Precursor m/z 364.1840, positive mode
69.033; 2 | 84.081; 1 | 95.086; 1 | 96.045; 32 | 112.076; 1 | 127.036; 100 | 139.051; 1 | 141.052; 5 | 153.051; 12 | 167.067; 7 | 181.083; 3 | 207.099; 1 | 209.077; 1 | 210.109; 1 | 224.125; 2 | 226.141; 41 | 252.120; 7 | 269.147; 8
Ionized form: [M+H]+. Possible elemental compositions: C19H23F2N3O2 (+2.5 ppm), C9H24F3N9OS (-2.6 ppm), C15H29ClF3NO3 (-5.7 ppm); 56 CHNOPSFCl formulas within 10 ppm. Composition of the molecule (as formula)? C19H23F2N3O2. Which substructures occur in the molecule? urea, benzene ring, piperidine, aryl fluoride. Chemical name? 4-[2-(2,4-difluorophenyl)ethyl]-N-[(5-methyl-1,3-oxazol-4-yl)methyl]piperidine-1-carboxamide. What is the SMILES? Cc1ocnc1CNC(=O)N1CCC(CCc2ccc(F)cc2F)CC1. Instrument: Bruker timsTOF Pro 2. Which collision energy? 40 eV. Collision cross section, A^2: 192.1.
